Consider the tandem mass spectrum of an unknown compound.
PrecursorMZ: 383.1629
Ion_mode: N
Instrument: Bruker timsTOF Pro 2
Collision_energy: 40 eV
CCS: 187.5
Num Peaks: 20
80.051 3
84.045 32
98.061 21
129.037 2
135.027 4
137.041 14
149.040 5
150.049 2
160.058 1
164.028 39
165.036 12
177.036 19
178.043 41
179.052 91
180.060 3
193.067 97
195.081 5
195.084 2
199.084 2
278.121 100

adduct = [M+HCOO]-
formula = C17H23FN2O4
smiles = COc1ccc(CCC(=O)N2CCCC(O)(CC(N)=O)C2)cc1F
